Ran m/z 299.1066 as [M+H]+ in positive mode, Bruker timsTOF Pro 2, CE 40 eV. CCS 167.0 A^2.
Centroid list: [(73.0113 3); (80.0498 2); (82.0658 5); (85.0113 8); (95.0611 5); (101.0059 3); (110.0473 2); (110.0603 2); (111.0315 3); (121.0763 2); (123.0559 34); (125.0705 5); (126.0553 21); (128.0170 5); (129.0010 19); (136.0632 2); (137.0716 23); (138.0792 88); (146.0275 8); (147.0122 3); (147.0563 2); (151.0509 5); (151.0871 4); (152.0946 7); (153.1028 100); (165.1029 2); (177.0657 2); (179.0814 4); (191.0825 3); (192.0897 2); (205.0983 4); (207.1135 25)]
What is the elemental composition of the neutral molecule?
C13H18N2O4S
SMILES:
c1cc(OC)ncc1N(CC)C(=O)C1CCS(=O)(=O)C1
